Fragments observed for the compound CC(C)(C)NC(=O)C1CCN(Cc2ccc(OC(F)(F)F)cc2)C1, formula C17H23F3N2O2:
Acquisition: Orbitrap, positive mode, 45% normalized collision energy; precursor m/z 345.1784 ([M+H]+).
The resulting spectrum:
below 5%: m/z 57.0695	68.0491	113.0705	125.0705	289.1160	345.1781
5-30%: m/z 70.0647	84.0803	119.0486	221.1082	272.0897
above 30% of base peak: m/z 175.0363
